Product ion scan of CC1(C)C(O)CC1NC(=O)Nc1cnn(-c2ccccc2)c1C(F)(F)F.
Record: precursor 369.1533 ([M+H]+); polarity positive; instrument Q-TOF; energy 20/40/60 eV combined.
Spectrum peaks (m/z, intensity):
77.0391 | 7%; 79.0551 | 19%; 81.0707 | 62%; 98.0969 | 35%; 116.1074 | 21%; 134.0406 | 7%; 168.0564 | 7%; 179.0421 | 8%; 188.0625 | 12%; 208.0693 | 9%; 211.0622 | 21%; 214.0418 | 28%; 228.0751 | 9%; 231.0683 | 23%; 234.0479 | 50%; 251.0747 | 53%; 271.0811 | 7%; 349.1478 | 71%; 351.1438 | 13%; 369.1538 | 100%
Collision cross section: 184.1
